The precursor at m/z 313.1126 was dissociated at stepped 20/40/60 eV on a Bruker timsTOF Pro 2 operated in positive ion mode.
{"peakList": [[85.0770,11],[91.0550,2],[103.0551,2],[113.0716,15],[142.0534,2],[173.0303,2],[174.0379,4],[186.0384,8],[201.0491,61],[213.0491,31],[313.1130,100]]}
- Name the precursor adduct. [M+H]+
- Possible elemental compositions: C10H15F3N4O4 (+2.5 ppm), C16H16N4OS (+2.7 ppm), C9H13FN10S (+7.6 ppm), C17H17N2O2P (+8.2 ppm); 50 CHNOPSFCl formulas within 10 ppm
- Molecular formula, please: C16H16N4OS
- Assigned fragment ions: 213.0491 C12H9N2S+, 201.0491 C11H9N2S+, 113.0716 C5H9N2O+, 85.0770 C4H9N2+
- SMILES: N1CCN(Cc2c(-c3ccccc3)nc3sccn23)CC1=O
- What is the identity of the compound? 4-({6-phenylimidazo[2,1-b][1,3]thiazol-5-yl}methyl)piperazin-2-one
